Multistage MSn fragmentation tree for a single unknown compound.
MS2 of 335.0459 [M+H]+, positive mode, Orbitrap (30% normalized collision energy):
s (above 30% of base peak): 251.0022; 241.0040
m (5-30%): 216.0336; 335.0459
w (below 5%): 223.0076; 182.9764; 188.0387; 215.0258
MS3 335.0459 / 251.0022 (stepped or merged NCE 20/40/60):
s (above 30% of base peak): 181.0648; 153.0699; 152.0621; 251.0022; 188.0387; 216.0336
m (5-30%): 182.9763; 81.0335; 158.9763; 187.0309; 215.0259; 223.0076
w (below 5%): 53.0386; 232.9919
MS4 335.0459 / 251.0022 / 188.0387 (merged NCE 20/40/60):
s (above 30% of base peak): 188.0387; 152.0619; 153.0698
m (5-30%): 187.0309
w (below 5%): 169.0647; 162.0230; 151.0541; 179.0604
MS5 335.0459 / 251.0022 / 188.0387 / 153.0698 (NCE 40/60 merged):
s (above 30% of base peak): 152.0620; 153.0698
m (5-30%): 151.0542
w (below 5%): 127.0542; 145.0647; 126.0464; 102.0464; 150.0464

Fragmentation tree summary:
C15H13Cl2N4O+, minus C2H4N4 gives C13H9Cl2O+, minus CClO gives C12H9Cl+, minus Cl gives C12H9+
Formula	C15H12Cl2N4O
Smiles	C1(c2ccc(Cl)c(Cl)c2)CC(c2ccco2)n2ncnc2N1
Name	5-(3,4-dichlorophenyl)-7-(2-furyl)-4,5,6,7-tetrahydro[1,2,4]triazolo[1,5-a]pyrimidine
